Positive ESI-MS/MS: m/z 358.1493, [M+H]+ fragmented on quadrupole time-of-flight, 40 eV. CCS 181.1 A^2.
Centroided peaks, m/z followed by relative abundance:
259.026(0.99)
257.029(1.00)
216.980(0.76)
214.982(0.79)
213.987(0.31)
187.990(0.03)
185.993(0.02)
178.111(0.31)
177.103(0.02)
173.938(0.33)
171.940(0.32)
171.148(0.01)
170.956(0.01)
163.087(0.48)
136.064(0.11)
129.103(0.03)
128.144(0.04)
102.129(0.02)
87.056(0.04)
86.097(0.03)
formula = C16H28BrN3O
smiles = CC(C)N(CCNC(=O)c1cc(Br)cn1C(C)C)C(C)C
